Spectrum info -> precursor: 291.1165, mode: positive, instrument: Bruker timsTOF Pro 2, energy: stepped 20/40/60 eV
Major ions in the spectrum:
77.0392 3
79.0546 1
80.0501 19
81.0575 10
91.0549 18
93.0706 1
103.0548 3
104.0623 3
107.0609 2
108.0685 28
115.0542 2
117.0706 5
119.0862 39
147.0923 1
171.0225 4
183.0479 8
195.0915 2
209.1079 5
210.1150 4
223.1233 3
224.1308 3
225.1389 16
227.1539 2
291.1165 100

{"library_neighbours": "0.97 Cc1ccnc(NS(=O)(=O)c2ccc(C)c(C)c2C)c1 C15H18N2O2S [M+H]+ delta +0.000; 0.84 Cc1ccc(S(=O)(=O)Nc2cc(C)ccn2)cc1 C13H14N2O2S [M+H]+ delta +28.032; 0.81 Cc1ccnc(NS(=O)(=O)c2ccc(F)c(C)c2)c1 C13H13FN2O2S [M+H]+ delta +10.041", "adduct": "[M+H]+", "formula": "C15H18N2O2S", "diagnostic_ions": "77.0392 = phenyl", "groups": "sulfonamide, benzene ring, pyridine", "smiles": "c1(NS(=O)(=O)c2cc(C)c(C)cc2C)cc(C)ccn1"}
